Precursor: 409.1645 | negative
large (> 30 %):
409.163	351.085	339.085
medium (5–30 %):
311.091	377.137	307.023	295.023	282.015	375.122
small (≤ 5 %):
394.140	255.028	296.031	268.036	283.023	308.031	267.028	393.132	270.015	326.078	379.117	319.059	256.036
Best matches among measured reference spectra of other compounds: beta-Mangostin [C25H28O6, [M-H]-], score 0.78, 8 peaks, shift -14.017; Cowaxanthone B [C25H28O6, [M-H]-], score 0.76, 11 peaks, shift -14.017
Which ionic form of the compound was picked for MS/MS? [M-H]-
neutral_monoisotopic_mass: 410.1729
What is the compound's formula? C24H26O6
Label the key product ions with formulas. 394.140 C23H22O6-, 377.137 C23H21O5-, 375.122 C23H19O5-, 339.085 C19H15O6-, 311.091 C18H15O5-, 283.023 C15H7O6-, 268.036 C15H8O5-, 255.028 C14H7O5-
Equivalents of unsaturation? 12
Annotated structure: COc1c(O)cc2c(=O)c3c(O)cc(O)c(CC=C(C)C)c3oc2c1CC=C(C)C
Name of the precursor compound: Cratoxyarborenone E
Typical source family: Hypericaceae
Instrument: Orbitrap ID-X
Energy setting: NCE 20/45/60 merged
